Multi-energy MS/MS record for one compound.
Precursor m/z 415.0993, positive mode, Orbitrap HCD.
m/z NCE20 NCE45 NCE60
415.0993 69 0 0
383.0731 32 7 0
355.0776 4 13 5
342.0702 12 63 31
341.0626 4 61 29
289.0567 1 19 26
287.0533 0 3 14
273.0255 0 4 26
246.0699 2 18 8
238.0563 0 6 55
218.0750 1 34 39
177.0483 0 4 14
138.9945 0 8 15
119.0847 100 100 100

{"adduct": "[M+H]+", "formula": "C20H19ClN4O2S", "class": "Thienodiazepines", "smiles": "c1(Cl)ccc(C2=NC(CC(=O)OC)c3nnc(C)n3-c3sc(C)c(C)c32)cc1"}
